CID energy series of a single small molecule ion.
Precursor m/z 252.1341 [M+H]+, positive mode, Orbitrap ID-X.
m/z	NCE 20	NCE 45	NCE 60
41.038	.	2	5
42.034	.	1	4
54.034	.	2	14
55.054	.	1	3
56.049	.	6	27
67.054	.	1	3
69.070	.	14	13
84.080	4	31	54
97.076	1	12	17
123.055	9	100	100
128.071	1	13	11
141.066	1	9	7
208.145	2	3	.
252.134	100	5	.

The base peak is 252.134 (C12H18N3O3+) when the collision energy is low and 123.055 (C6H7N2O+) when it is high.
Q: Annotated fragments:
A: 128.071 C6H10NO2+; 123.055 C6H7N2O+; 97.076 C5H9N2+; 84.080 C5H10N+; 69.070 C5H9+; 56.049 C3H6N+; 54.034 C3H4N+
Q: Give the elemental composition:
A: C12H17N3O3
Q: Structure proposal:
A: Cc1cc(C(=O)N2CCCCC2C(=O)O)n(C)n1
